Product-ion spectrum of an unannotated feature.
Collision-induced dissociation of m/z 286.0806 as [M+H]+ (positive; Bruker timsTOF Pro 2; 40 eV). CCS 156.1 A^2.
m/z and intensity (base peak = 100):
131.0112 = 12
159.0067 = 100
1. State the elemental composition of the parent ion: C12H11F3N3O2+
2. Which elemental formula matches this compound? C12H10F3N3O2
3. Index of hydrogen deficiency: 8
4. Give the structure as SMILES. Cc1nc(C(C)NC(=O)c2c(F)ccc(F)c2F)no1
